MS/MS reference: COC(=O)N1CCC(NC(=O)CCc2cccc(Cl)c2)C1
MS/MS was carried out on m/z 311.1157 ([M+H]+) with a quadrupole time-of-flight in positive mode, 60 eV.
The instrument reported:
| m/z | rel. int. |
|---|---|
| 70.0651 | 5 |
| 77.0389 | 40 |
| 82.0655 | 4 |
| 85.0399 | 12 |
| 89.0389 | 6 |
| 99.0002 | 4 |
| 102.0468 | 3 |
| 103.0545 | 100 |
| 125.0157 | 57 |
| 139.0311 | 24 |
